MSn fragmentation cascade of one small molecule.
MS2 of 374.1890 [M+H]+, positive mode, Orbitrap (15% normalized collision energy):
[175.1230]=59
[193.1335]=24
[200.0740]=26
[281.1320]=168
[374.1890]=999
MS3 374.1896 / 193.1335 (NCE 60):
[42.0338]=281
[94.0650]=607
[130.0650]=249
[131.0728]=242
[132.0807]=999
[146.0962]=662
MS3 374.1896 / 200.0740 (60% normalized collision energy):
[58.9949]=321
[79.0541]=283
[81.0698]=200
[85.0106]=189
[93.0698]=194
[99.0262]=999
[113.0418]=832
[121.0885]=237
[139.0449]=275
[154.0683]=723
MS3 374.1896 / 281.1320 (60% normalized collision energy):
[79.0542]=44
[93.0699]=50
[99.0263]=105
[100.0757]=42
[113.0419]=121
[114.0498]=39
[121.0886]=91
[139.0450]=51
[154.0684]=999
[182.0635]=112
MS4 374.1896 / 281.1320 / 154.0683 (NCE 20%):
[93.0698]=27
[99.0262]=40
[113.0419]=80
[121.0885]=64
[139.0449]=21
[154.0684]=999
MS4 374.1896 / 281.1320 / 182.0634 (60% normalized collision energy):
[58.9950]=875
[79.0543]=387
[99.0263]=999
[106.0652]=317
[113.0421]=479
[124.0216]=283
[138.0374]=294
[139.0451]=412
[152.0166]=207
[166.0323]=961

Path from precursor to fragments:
C20H28N3O2S+, minus C9H11NOS gives C11H17N2O+
C20H28N3O2S+, minus C6H7N gives C14H21N2O2S+, minus C6H9NO2 gives C8H12NS+
C20H28N3O2S+, minus C6H7N gives C14H21N2O2S+, minus C5H9NO gives C9H12NOS+
Question: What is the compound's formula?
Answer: C20H27N3O2S
Question: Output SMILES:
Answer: Cc1sc(CC(=O)N2CCC(O)(Cc3ccncc3)CC2)nc1C(C)C
